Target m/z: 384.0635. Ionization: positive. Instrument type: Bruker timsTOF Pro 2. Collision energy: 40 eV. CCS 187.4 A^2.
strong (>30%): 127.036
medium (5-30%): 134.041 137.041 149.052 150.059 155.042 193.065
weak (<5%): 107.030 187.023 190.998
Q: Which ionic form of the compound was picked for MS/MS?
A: [M+H]+
Q: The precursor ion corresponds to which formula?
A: C16H13F3N3O3S+
Q: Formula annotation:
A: C16H12F3N3O3S
Q: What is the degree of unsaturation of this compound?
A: 11
Q: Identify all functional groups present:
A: sulfonamide; benzene ring; aryl fluoride
Q: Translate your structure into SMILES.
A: S(=O)(=O)(Nc1nnc(-c2cc(F)ccc2C)o1)c1cccc(C(F)F)c1
